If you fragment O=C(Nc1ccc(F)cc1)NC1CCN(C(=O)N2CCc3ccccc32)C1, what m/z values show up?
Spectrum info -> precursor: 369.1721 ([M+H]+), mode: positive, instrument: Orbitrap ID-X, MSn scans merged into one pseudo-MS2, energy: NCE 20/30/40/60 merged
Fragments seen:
Big peaks (over 30%):
258.1238 250.0986 146.0598 139.0500 70.0649
Mid-size peaks (5 to 30%):
85.0394 128.0493 110.0399 113.0707 232.1446 118.0649 56.0130 91.0541 96.0442 84.0442
Small peaks (up to 5%):
42.0338
